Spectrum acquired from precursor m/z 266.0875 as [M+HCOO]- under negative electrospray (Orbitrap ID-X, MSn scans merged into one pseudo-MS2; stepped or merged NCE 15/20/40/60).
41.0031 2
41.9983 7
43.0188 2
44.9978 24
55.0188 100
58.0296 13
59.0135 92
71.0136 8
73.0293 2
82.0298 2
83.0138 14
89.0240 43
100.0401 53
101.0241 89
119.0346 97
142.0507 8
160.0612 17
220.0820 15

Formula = C8H15NO6
Class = Carbohydrates and carbohydrate conjugates
Groups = amide, alcohol
Smiles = CC(=O)NC1C(O)OC(CO)C(O)C1O
Reported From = Homo sapiens, Escherichia coli, Caenorhabditis elegans
